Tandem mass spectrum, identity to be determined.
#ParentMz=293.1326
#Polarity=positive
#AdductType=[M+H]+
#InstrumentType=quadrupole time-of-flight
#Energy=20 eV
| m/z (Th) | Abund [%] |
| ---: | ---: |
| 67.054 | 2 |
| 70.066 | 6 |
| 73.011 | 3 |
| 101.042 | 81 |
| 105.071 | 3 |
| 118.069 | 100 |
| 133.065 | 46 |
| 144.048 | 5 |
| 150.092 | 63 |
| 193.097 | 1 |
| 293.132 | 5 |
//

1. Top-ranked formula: C15H20N2O2S
2. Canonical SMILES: CSC1(CNC(=O)NC2COc3ccccc3C2)CC1
3. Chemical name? 1-(3,4-dihydro-2H-1-benzopyran-3-yl)-3-{[1-(methylsulfanyl)cyclopropyl]methyl}urea
